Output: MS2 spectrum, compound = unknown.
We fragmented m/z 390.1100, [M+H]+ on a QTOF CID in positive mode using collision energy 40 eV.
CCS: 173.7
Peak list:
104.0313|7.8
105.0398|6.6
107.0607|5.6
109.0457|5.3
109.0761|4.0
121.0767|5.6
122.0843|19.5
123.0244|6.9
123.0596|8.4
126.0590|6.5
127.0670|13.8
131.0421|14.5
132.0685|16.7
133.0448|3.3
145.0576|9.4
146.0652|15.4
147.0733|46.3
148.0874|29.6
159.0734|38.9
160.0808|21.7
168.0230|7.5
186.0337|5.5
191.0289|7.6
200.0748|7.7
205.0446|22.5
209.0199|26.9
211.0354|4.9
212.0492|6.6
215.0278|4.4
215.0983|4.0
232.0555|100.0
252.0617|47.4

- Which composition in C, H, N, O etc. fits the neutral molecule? C16H18F3N3O3S
- Assigned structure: S(=O)(=O)(c1c(C(F)F)c(C)nn1C)N1CCOCC1c1ccc(F)cc1
